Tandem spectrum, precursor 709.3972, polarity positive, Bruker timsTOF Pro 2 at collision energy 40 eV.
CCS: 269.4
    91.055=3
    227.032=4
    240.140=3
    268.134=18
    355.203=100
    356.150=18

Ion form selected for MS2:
[2M+H]+
Which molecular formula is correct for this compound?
C21H26N2O3
In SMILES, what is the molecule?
CCCOc1ccccc1NC(=O)c1ccc(CN2CCOCC2)cc1
Name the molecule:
4-[(morpholin-4-yl)methyl]-N-(2-propoxyphenyl)benzamide
